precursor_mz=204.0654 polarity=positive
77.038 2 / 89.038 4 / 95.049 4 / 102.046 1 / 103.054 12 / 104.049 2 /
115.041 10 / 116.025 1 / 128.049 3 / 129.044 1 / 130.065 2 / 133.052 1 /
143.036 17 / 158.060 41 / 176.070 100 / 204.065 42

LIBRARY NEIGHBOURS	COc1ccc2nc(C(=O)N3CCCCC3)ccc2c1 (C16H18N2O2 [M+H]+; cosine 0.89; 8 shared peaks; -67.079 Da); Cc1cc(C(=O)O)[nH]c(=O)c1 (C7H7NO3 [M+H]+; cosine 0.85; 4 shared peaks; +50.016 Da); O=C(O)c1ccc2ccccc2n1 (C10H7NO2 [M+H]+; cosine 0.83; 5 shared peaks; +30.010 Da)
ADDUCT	[M+H]+
CANDIDATE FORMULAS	C9H11F2NS (+0.5 ppm), C11H9NO3 (-0.6 ppm), C6H10ClN5O (+3.6 ppm), C5H10N5O2P (+4.5 ppm)
FORMULA	C11H9NO3
FRAGMENTS	176.070 C10H10NO2+, 158.060 C10H8NO+, 143.036 C9H5NO+
NAME	6-methoxyquinoline-2-carboxylic Acid
SMILES	COc1ccc2nc(C(=O)O)ccc2c1
INSTRUMENT	Orbitrap ID-X
COLLISION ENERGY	merged NCE 20/30/60
